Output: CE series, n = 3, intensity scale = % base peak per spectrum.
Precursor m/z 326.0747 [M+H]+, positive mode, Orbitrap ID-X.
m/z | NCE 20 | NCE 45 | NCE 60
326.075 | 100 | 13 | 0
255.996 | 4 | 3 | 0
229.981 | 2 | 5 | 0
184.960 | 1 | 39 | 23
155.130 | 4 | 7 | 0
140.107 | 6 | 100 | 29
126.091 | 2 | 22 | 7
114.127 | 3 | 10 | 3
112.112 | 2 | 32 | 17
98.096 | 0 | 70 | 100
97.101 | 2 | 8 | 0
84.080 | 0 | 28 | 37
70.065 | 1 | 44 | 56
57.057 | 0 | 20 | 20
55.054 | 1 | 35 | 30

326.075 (C15H21BrNO2+) rules the low-energy spectrum, and 98.096 (C6H12N+) rules the high-energy one.
Candidate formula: C15H20BrNO2
Best-matching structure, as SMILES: CC1CCCC(C)N1C(=O)COc1ccc(Br)cc1
